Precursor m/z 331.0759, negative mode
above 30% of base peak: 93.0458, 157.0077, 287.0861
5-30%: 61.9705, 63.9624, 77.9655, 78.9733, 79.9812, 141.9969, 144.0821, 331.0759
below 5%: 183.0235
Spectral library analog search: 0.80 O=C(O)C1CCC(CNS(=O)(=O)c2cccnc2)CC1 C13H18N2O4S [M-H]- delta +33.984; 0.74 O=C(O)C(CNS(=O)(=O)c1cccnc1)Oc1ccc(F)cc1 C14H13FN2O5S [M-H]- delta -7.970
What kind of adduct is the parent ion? [M-H]-
Candidate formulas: C16H16N2O4S (+0.3 ppm), C16H22ClFS2 (-1.1 ppm), C24H12O2 (-1.7 ppm), C9H22ClN4O3PS (-2.1 ppm); 47 CHNOPSFCl formulas within 5 ppm
What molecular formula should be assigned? C16H16N2O4S
How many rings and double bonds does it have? 10
Detected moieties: carboxylic acid, sulfonamide, benzene ring, pyridine
2D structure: c1cccc2c1CCC(NS(=O)(=O)c1cccnc1C(=O)O)C2
Which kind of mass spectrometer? Orbitrap ID-X, MSn scans merged into one pseudo-MS2
CE: NCE 15/20/40/60 merged
